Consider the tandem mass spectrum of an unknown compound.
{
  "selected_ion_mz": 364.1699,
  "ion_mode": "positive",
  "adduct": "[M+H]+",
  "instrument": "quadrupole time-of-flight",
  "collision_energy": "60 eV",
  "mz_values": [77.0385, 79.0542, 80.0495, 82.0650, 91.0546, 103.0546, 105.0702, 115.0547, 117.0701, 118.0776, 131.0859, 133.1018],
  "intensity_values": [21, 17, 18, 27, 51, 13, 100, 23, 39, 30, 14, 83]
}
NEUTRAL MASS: 363.1617
PRECURSOR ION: C18H26N3O3S+
FRAGMENTS: 133.1018 C10H13+; 118.0776 C9H10+; 117.0701 C9H9+
DIAGNOSTIC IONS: 77.0385 = phenyl
FORMULA: C18H25N3O3S
RDBE: 8
GROUPS: sulfonamide; benzene ring; piperidine
SMILES: Cc1c(C)cc(C)c(C)c1S(=O)(=O)N1CCC(c2noc(C)n2)CC1
